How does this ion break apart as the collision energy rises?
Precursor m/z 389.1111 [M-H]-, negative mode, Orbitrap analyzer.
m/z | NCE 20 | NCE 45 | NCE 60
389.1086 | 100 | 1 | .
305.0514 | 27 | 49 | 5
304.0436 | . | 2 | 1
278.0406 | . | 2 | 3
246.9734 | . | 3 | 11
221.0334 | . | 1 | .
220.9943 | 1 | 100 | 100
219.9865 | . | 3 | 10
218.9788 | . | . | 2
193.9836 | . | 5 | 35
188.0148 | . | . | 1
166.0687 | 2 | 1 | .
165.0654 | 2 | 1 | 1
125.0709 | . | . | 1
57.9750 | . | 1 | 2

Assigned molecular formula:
C18H22N4O2S2
Write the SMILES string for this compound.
CC(C)CC(=O)Nc1nc2cc3sc(NC(=O)CC(C)C)nc3cc2s1
